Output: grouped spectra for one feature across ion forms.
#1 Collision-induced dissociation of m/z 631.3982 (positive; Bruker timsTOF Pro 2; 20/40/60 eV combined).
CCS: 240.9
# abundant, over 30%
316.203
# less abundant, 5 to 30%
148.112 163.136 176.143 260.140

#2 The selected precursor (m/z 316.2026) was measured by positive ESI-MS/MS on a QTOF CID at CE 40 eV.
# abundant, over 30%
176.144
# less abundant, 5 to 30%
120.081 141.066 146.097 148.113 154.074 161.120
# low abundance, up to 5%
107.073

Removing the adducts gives 315.1955 from 631.3982 as [2M+H]+; 315.1953 from 316.2026 as [M+H]+.
Which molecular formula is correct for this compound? C18H25N3O2
Identify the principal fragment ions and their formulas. from the [M+H]+ precursor, 176.144 C12H18N+, 161.120 C11H15N+, 148.113 C10H14N+, 146.097 C10H12N+, 141.066 C6H9N2O2+
Connectivity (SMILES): CN(Cc1cc(=O)n(C)c(=O)n1C)c1ccc(C(C)(C)C)cc1
